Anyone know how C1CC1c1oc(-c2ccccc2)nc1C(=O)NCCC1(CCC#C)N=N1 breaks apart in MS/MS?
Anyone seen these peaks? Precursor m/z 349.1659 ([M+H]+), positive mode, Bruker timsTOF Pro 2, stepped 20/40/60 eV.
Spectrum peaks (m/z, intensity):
184.0768 999
212.0720 937
104.0507 185
103.0553 107
129.0707 86
156.0818 80
116.0516 60
128.0619 49
115.0555 37
77.0401 37
241.0984 36
105.0412 36
CCS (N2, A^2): 186.2
